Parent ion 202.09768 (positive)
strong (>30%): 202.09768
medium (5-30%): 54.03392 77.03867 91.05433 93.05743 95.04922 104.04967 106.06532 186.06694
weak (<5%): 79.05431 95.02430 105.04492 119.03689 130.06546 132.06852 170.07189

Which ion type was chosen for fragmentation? [M]+
Give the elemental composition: C11H12N3O+
Going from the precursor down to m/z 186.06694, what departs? CH4
Anything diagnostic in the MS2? 77.03867 = phenyl
Key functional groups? methoxy; benzene ring
Structure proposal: COc1cc(N)cn[n+]1-c1ccccc1
Identified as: amezinium
Instrument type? Orbitrap ID-X
Collision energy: merged NCE 20/60
